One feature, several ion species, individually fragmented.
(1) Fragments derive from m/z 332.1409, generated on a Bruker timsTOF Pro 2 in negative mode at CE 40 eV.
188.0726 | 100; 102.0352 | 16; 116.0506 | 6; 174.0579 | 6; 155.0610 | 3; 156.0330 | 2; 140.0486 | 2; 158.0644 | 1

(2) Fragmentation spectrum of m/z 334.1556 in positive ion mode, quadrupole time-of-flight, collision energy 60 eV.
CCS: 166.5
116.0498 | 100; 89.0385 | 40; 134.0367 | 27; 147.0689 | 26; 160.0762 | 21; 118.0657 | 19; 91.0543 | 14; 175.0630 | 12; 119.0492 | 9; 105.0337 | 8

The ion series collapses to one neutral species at 333.1482 from 332.1409 as [M-H]-; 333.1483 from 334.1556 as [M+H]+.
FORMULA	C20H19N3O2
FRAGMENTS	from the [M-H]- precursor, 188.0726 C11H10NO2-; 174.0579 C10H8NO2-; 155.0610 C10H7N2-; 116.0506 C8H6N-; 102.0352 C7H4N-
SMILES	CN1CC(C(=O)N(C)Cc2cccc(C#N)c2)c2ccccc2C1=O
